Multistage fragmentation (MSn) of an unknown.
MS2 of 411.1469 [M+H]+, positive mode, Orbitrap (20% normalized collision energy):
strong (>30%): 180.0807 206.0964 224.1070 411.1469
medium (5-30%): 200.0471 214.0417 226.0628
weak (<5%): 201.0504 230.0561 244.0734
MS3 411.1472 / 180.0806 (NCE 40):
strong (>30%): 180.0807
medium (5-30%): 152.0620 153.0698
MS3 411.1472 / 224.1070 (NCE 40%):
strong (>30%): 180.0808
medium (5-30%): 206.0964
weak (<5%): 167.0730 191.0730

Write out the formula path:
C23H24ClN2O3+, minus C10H14ClNO3 gives C13H10N+
C23H24ClN2O3+, minus C8H10ClNO2 gives C15H14NO+
{"formula": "C23H23ClN2O3", "smiles": "COc1cc(NCC(O)Cn2c3ccccc3c3ccccc32)c(OC)cc1Cl"}
